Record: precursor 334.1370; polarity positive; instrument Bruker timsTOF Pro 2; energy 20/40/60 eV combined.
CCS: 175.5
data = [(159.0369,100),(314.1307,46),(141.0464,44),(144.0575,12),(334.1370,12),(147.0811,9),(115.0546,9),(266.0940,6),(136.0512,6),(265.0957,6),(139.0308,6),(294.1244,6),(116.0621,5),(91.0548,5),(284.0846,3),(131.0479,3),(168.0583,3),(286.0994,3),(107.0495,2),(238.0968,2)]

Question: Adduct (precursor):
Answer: [M+H]+
Question: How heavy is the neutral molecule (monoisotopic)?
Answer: 333.1289
Question: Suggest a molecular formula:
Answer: C17H17F2N3O2
Question: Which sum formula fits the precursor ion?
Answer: C17H18F2N3O2+
Question: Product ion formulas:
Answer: 314.1307 C17H17FN3O2+, 159.0369 C6H5F2N2O+, 141.0464 C6H6FN2O+
Question: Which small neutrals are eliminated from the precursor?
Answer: FH (hydrogen fluoride) to 314.1307
Question: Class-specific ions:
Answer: 91.0548 = benzyl/tropylium
Question: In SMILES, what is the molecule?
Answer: Cn1cc(C(=O)N2Cc3ccc(O)cc3C3(CC3)C2)c(C(F)F)n1
